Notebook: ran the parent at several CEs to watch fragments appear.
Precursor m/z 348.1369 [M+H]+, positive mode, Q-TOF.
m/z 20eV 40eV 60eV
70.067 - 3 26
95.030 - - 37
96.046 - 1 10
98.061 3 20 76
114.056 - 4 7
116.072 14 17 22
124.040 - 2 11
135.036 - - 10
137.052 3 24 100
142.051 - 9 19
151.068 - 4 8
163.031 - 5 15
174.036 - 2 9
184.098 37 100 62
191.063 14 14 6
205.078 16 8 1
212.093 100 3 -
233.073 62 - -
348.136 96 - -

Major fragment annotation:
233.073 C12H10FN2O2+, 205.078 C11H10FN2O+, 191.063 C10H8FN2O+, 163.031 C8H4FN2O+, 137.052 C7H6FN2+, 116.072 C5H10NO2+, 98.061 C5H8NO+, 95.030 C6H4F+
Elemental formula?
C17H18FN3O4
Top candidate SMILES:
O=C(O)C1CCN(C(=O)CCCc2nc(-c3ccc(F)cc3)no2)C1
